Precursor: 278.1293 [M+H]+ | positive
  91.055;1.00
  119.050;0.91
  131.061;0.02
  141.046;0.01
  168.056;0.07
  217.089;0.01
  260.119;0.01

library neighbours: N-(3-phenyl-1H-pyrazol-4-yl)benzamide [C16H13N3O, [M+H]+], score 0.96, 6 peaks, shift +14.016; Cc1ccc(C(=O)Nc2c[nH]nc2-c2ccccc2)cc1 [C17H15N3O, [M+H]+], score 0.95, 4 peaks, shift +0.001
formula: C17H15N3O
fragments: 168.056 C10H6N3+, 119.050 C8H7O+, 91.055 C7H7+
smiles: Cc1cccc(C(=O)Nc2c[nH]nc2-c2ccccc2)c1
instrument: Bruker timsTOF Pro 2
collision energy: 40 eV
ccs: 173.1
